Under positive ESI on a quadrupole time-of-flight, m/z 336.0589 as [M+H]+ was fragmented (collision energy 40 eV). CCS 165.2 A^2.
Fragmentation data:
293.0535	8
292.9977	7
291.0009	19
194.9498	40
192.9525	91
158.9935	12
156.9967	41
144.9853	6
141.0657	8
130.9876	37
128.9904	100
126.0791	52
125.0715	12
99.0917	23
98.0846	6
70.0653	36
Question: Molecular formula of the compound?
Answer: C12H15ClFN3O3S
Question: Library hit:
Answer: 4-(2-chloro-5-fluorobenzenesulfonyl)-1,4-diazepane-1-carboxamide
Question: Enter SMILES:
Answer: NC(=O)N1CCCN(S(=O)(=O)c2cc(F)ccc2Cl)CC1
